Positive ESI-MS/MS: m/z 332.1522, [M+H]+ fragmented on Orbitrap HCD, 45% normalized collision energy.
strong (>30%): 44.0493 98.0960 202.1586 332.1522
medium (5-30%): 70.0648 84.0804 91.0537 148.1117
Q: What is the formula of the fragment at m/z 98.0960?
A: C6H12N+
Q: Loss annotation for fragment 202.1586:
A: C4H3ClN2O
Q: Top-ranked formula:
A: C18H22ClN3O
Q: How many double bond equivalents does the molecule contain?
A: 9
Q: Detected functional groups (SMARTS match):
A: tertiary amine; benzene ring; piperidine; pyrimidine; aryl chloride
Q: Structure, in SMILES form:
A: Clc1cnc(OC2CCN(CCCc3ccccc3)CC2)nc1
